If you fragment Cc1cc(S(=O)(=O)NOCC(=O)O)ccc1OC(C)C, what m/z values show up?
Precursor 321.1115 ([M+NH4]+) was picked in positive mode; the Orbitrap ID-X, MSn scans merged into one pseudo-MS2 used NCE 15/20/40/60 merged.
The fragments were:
171.0111 100
213.0579 94
79.0541 86
135.0551 81
95.0490 77
77.0385 71
125.0595 43
123.0439 29
180.9841 28
137.0595 24
162.9735 23
242.9842 22
179.1065 20
109.0647 19
107.0489 16
105.0446 14
182.9799 13
